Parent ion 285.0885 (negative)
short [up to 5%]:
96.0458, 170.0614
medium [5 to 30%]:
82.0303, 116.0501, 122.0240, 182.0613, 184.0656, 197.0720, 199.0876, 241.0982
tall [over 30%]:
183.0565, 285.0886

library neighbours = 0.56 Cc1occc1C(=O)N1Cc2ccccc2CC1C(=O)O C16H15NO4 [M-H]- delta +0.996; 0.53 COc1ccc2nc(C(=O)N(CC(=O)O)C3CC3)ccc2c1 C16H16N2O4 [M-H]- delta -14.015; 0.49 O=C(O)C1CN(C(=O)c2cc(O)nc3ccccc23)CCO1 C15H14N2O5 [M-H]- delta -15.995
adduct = [M-H]-
neutral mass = 286.0954
candidate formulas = C15H14N2O4 (+1.5 ppm), C10H17F3N2O2S (-1.8 ppm), C12H18ClF3O2 (+3.6 ppm), C10H20F2N2OS2 (-9.6 ppm); 40 CHNOPSFCl formulas within 10 ppm
formula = C15H14N2O4
fragments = 241.0982 C14H13N2O2-; 199.0876 C12H11N2O-; 197.0720 C12H9N2O-; 116.0501 C8H6N-; 82.0303 C4H4NO-
smiles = Cc1cc(CC(=O)N2Cc3ccc(C(=O)O)cc3C2)no1
instrument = Bruker timsTOF Pro 2
collision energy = 20 eV
